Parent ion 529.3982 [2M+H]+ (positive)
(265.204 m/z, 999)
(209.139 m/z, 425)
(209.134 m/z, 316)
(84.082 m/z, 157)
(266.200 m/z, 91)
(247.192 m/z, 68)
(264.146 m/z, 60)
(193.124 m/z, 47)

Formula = C14H24N4O
Smiles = CC(C)(C)n1nc(C(=O)N2CCCC(N)C2)cc1C
Name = 1-(1-tert-butyl-5-methyl-1H-pyrazole-3-carbonyl)piperidin-3-amine
Instrument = Bruker timsTOF Pro 2
Collision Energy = 40 eV
Ccs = 231.8
